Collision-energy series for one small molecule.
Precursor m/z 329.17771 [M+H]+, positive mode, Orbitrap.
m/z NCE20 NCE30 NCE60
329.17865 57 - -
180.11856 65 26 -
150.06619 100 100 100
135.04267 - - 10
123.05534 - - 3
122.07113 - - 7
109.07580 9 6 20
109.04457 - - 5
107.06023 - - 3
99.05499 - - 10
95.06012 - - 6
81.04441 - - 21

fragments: 180.11856 C11H15FN+; 150.06619 C7H8N3O+; 109.07580 C6H9N2+; 81.04441 C4H5N2+
formula: C18H21FN4O
smiles: CCc1ncc(NC(=O)N2CCC(Cc3ccc(F)cc3)C2)cn1
